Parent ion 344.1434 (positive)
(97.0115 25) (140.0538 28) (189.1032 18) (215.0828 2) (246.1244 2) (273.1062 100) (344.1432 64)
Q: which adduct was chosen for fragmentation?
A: [M+H]+
Q: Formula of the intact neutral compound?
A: C18H21N3O2S
Q: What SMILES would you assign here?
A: N(C)(CC(=O)Nc1cccc(N2CCCC2=O)c1)Cc1ccsc1
Q: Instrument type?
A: Bruker timsTOF Pro 2
Q: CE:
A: 20 eV
Q: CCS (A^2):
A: 180.4
